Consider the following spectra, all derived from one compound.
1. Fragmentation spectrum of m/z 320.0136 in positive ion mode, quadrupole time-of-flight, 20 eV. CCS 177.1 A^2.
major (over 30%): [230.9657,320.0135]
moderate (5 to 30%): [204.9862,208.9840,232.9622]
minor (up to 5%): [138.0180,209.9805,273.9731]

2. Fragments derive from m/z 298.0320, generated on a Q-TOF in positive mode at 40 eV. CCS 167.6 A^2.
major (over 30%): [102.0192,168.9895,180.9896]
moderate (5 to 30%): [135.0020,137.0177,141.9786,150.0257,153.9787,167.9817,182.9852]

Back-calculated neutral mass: 297.0244 from 320.0136 as [M+Na]+; 297.0247 from 298.0320 as [M+H]+.
{"formula": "C11H11N3O3S2", "fragments": "from the [M+H]+ precursor, 180.9896 C7H5N2S2+, 168.9895 C6H5N2S2+, 167.9817 C6H4N2S2+, 137.0177 C6H5N2S+, 102.0192 C3H4NO3+", "smiles": "CCOC(=O)NC(=O)CSc1ncnc2ccsc12"}
